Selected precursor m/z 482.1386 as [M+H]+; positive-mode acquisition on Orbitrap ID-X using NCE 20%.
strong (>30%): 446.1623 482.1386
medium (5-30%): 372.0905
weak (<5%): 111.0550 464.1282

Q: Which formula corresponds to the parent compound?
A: C24H21ClFN5O3
Q: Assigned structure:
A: COc1ccc(C(O)c2cc(-c3ncnc4cc(N5CCOCC5)ccc34)c(F)cc2Cl)nn1
Q: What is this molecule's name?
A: nedisertib
